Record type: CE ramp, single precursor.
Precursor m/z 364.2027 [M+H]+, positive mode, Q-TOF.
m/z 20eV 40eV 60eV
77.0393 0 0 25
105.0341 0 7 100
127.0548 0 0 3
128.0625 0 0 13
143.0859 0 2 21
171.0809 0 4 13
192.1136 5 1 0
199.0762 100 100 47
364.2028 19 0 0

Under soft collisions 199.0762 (C13H11O2+) leads; under hard collisions 105.0341 (C7H5O+) leads.
formula: C22H25N3O2
smiles: Cc1cnn(C2CCCN(C(=O)c3c(-c4ccccc4)oc(C)c3C)C2)c1
